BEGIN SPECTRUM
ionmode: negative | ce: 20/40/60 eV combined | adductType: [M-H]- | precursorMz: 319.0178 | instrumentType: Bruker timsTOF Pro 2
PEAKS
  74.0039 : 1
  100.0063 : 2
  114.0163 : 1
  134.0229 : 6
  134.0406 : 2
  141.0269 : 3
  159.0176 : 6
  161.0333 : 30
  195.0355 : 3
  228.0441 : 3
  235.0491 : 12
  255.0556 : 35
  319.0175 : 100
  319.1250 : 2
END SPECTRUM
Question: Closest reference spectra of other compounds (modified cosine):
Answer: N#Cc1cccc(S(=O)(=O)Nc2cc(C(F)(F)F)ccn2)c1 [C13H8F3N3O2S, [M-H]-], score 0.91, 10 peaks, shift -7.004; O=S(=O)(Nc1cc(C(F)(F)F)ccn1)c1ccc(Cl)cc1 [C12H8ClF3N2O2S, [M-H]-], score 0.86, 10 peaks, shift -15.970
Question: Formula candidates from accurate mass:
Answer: C12H8F4N2O2S (+2.5 ppm), C10H13F4O3PS (-2.6 ppm), C17H6ClFN4 (-4.5 ppm), C7H15ClFN4O3PS (-7.6 ppm), C13H9F4O3P (+7.9 ppm); 95 CHNOPSFCl formulas within 10 ppm
Question: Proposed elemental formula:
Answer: C12H8F4N2O2S
Question: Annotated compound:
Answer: 3-fluoro-N-[4-(trifluoromethyl)pyridin-2-yl]benzene-1-sulfonamide
Question: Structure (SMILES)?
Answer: O=S(=O)(Nc1cc(C(F)(F)F)ccn1)c1cccc(F)c1
